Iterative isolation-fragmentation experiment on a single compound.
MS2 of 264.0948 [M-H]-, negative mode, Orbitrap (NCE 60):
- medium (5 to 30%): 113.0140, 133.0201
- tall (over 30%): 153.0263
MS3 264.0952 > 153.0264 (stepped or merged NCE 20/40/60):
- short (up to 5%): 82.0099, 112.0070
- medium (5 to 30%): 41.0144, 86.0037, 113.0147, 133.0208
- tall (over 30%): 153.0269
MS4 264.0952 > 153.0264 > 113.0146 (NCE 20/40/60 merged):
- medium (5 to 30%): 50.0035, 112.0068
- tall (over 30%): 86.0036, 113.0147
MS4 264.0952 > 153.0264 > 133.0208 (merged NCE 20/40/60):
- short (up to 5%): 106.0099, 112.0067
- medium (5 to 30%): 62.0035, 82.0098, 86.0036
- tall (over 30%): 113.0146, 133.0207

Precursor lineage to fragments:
C13H12F2N3O- -(C6H9NO)-> C7H3F2N2- -(F2H2)-> C7HN2-
C13H12F2N3O- -(C6H9NO)-> C7H3F2N2- -(FH)-> C7H2FN2-
- What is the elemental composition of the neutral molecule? C13H13F2N3O
- Any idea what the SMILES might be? O=C(CCn1cnc2cc(F)c(F)cc21)NC1CC1
